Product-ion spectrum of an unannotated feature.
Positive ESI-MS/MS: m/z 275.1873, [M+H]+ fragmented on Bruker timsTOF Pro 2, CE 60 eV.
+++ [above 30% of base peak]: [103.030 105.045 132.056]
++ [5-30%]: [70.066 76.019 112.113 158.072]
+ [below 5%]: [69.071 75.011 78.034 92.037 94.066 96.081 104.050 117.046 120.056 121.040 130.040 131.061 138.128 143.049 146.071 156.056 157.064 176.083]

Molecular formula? C15H22N4O
Can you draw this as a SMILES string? CC1CCN(CC(O)CNc2cc(C#N)ccn2)CC1
